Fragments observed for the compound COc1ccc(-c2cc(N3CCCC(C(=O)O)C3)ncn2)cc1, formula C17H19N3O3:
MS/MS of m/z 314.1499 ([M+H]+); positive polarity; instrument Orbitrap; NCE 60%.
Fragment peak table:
m/z:128.0705; int:7
m/z:144.0681; int:4
m/z:160.0755; int:4
m/z:171.0917; int:3
m/z:184.0867; int:2
m/z:187.0865; int:4
m/z:198.1024; int:6
m/z:214.0976; int:7
m/z:226.1340; int:45
m/z:268.1447; int:3
m/z:271.1317; int:88
m/z:299.1265; int:62
m/z:314.1500; int:100
